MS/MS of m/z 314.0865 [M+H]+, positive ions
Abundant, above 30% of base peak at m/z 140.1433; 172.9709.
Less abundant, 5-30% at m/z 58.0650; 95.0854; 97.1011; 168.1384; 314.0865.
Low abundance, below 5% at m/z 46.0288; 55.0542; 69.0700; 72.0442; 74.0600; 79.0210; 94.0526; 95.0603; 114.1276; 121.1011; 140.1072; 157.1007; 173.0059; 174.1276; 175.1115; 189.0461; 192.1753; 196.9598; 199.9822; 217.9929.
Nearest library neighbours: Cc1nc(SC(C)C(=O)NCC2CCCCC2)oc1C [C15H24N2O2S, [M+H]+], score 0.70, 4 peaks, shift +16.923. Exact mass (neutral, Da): 313.0790. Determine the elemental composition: C13H20BrN3O. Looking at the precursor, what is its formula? C13H21BrN3O+. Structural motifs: amide; pyrazole; aryl bromide. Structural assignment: CC(C(=O)NCCC1CCCC1)n1cc(Br)cn1. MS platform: Orbitrap ID-X. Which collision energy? NCE 30.
